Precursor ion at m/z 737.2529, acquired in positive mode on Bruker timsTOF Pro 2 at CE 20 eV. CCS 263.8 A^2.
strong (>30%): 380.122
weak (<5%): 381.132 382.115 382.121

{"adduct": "[2M+Na]+", "neutral_mass": "357.1323", "formula": "C16H21F2N3O2S"}
